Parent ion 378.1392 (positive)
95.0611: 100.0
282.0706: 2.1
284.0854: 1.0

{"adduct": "[M+H]+", "neutral_mass": "377.1310", "formula": "C20H19N5OS", "fragments": "95.0611 C5H7N2+", "smiles": "COc1ccc(-c2nnc(SCc3ccn(C)n3)n2-c2ccccc2)cc1", "instrument": "Bruker timsTOF Pro 2", "collision_energy": "40 eV", "ccs": "190.9"}
